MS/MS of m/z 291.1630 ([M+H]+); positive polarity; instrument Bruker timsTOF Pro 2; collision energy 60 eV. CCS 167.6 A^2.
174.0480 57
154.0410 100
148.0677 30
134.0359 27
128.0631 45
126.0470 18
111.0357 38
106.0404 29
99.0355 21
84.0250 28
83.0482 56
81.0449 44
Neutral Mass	290.1554
Formula	C12H20F2N4O2
Fragments	174.0480 C6H6F2N3O+, 154.0410 C6H5FN3O+, 111.0357 C5H4FN2+, 83.0482 C5H7O+, 81.0449 C4H5N2+
Smiles	CC(C)(C)C(CO)NC(=O)Nc1ccn(CC(F)F)n1
